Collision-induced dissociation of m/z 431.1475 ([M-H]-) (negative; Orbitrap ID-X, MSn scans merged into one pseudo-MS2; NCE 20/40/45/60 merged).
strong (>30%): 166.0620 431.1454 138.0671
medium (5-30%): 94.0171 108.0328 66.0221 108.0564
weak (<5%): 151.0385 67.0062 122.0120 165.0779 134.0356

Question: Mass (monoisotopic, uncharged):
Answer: 432.1546
Question: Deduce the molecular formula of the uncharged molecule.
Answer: C22H20N6O4
Question: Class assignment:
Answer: Organooxygen compounds / Ethers
Question: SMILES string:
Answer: Cc1cnc(NC(=O)c2cc(Oc3cnc(C(=O)N(C)C)nc3)c3cc(C)oc3c2)cn1
